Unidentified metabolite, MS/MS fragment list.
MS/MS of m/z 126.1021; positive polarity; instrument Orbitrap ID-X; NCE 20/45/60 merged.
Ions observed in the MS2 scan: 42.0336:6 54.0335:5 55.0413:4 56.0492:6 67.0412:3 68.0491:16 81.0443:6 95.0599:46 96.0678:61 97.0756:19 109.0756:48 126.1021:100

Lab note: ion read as [M+H]+, so M = 126.1021 - 1.0073 = 125.0948 Da.
Unique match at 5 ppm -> C6H11N3 (-3.8 ppm, RDBE = 3)
The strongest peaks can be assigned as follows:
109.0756 C6H9N2+, loss of ammonia (H3N)
97.0756 C5H9N2+, loss of CH3N
96.0678 C5H8N2+, loss of CH4N
95.0599 C5H7N2+, loss of CH5N
81.0443 C4H5N2+, loss of C2H7N
Which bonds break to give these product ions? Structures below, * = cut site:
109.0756 *CCc1cncn1C
97.0756 *Cc1cncn1C
96.0678 *Cc1cncn1C
95.0599 *Cc1cncn1C
We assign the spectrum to 3-Methylhistamine, formula C6H11N3, SMILES Cn1cncc1CCN.
Classification: Azoles
